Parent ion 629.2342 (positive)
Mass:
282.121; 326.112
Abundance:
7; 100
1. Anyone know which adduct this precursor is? [2M+Na]+
2. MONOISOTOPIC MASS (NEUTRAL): 303.1219
3. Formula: C15H17N3O4
4. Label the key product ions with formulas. 326.112 C15H17N3NaO4+; 282.121 C14H17N3NaO2+
5. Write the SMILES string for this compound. O(c1ccccc1)C1CCN(C(=O)Cn2nc(C)oc2=O)C1
6. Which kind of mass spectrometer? Bruker timsTOF Pro 2
7. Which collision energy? 20/40/60 eV combined
8. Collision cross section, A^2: 242.2
